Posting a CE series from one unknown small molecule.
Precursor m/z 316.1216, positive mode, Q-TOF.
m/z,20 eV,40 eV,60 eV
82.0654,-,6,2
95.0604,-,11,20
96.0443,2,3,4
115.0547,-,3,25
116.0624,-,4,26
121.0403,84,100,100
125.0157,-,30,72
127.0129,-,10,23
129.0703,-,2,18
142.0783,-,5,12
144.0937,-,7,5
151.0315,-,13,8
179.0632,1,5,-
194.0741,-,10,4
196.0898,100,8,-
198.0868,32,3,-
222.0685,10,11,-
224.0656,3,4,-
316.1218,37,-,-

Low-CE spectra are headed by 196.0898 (C11H15ClN+); high-CE spectra are headed by 121.0403 (C6H5N2O+).
Ionized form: [M+H]+
Which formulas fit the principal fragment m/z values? 222.0685 C12H13ClNO+, 196.0898 C11H15ClN+, 194.0741 C11H13ClN+, 151.0315 C9H8Cl+, 142.0783 C11H10+, 129.0703 C10H9+, 125.0157 C7H6Cl+, 121.0403 C6H5N2O+
So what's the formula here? C17H18ClN3O
Compound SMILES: c1c(Cl)cccc1C1CCCCN1C(=O)Nc1ccncc1
